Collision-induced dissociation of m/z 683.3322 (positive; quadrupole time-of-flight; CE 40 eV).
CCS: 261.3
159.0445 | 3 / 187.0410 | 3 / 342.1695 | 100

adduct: [2M+H]+
formula: C20H23NO4
fragments: 342.1695 C20H24NO4+, 159.0445 C10H7O2+
rdbe: 10
smiles: Cc1c(C(=O)N2CCC(C3CCOC3)CC2)oc(=O)c2ccccc12
